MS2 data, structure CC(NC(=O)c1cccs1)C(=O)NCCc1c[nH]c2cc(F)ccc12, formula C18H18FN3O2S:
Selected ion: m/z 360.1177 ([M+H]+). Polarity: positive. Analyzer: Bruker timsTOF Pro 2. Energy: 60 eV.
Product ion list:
masses = [82.994,110.990,112.986,115.055,135.062,145.045,161.064,162.071]
heights = [3,100,8,12,8,3,13,43]
CCS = 174.1
